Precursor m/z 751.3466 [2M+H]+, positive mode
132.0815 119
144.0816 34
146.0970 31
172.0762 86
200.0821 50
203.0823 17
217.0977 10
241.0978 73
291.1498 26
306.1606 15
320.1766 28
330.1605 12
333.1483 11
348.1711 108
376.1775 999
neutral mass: 375.1695
formula: C21H21N5O2
fragments: 376.1775 C21H22N5O2+; 200.0821 C11H10N3O+; 144.0816 C10H10N+; 132.0815 C9H10N+
groups: amide, lactam, benzene ring
smiles: Cc1ccc(-n2nnc(C(=O)Nc3ccc4c(c3)C(=O)N(C)CC4)c2C)cc1
instrument: Bruker timsTOF Pro 2
collision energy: stepped 20/40/60 eV
ccs: 279.9
